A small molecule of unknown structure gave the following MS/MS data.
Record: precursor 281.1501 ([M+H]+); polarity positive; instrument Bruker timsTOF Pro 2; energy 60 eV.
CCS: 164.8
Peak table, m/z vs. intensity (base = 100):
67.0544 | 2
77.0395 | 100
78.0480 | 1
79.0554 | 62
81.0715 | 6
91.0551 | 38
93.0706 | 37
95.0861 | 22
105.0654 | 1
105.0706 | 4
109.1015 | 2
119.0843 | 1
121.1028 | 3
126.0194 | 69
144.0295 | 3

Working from [M+H]+: M = 281.1501 - 1.0073 = 280.1428 Da.
Accurate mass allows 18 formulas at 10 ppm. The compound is C14H20N2O4 (+1.8 ppm, 6 rings plus double bonds).
Main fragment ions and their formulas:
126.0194 C5H4NO3+, loss of C9H17NO
95.0861 C7H11+, loss of C7H10N2O4
93.0706 C7H9+, loss of C7H12N2O4
91.0551 C7H7+, loss of C7H14N2O4
81.0715 C6H9+, loss of C8H12N2O4
79.0554 C6H7+, loss of C8H14N2O4
77.0395 C6H5+, loss of C8H16N2O4
The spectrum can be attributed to 5-(hydroxymethyl)-N-{1-oxaspiro[4.5]decan-4-yl}-1,2-oxazole-3-carboxamide, C14H20N2O4, O=C(NC1CCOC12CCCCC2)c1cc(CO)on1.
